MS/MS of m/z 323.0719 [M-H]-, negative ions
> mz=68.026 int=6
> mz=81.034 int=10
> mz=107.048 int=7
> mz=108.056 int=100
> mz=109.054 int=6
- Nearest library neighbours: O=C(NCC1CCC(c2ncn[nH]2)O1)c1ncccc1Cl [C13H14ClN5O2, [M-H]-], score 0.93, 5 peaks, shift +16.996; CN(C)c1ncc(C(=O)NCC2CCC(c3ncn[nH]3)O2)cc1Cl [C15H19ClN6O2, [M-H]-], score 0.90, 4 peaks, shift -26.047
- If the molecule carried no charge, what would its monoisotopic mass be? 324.0789
- Predicted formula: C14H14ClFN4O2
- Index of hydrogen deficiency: 9
- Which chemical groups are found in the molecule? amide; benzene ring; aryl fluoride; aryl chloride
- Can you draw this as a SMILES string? O=C(NCC1CCC(c2ncn[nH]2)O1)c1c(F)cccc1Cl
- Instrument: Bruker timsTOF Pro 2
- Energy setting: 60 eV
- Collision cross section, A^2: 238.8
